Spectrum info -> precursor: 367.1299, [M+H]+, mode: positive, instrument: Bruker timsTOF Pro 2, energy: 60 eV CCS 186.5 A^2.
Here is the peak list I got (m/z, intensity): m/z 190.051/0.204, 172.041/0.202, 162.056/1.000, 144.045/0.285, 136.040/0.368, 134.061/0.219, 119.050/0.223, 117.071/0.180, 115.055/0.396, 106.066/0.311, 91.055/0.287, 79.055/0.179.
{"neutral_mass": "366.1216", "diagnostic_ions": "91.055 = benzyl/tropylium", "formula": "C20H18N2O5", "rdbe": "13", "groups": "carboxylic acid, amide, lactam, benzene ring", "smiles": "CC1Oc2c(cccc2C(=O)N2CCc3c(cccc3C(=O)O)C2)NC1=O"}
